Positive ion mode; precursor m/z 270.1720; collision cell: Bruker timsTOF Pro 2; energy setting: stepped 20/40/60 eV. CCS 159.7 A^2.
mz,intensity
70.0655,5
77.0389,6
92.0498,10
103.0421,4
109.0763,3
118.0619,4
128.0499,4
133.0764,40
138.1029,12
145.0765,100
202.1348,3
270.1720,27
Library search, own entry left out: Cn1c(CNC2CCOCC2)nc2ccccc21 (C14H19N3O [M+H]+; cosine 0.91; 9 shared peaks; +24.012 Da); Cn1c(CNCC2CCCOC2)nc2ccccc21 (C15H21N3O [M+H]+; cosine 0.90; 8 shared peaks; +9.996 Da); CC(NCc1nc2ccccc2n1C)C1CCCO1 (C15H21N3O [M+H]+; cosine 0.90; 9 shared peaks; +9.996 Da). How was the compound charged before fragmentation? [M+H]+. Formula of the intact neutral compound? C15H19N5. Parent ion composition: C15H20N5+. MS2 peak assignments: 202.1348 C12H16N3+; 145.0765 C9H9N2+; 138.1029 C7H12N3+; 133.0764 C8H9N2+; 128.0499 C9H6N+; 92.0498 C6H6N+; 77.0389 C6H5+; 70.0655 C4H8N+. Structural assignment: CC(Cn1cccn1)NCc1nc2ccccc2n1C.
